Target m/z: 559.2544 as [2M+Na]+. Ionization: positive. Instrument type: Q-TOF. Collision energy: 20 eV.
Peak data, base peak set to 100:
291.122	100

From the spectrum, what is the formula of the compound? C15H16N4O
Give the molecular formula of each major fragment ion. 291.122 C15H16N4NaO+
